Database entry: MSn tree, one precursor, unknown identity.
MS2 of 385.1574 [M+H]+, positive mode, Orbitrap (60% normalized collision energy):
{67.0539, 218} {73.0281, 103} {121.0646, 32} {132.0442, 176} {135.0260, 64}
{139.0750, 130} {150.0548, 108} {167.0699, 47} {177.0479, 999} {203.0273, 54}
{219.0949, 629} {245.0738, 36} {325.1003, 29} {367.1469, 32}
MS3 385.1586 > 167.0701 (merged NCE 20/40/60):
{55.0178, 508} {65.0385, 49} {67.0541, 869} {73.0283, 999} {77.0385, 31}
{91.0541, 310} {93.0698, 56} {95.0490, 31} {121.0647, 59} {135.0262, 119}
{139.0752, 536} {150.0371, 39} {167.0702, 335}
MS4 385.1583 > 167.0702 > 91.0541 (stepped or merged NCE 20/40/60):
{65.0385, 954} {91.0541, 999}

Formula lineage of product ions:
C21H25N2O3S+ -(C12H14N2S)-> C9H11O3+ -(C2H4O3)-> C7H7+
Formula	C21H24N2O3S
Smiles	c1cc(-c2csc(NC(=O)C3C4CCC(C4)C3C(=O)O)n2)ccc1C(C)C
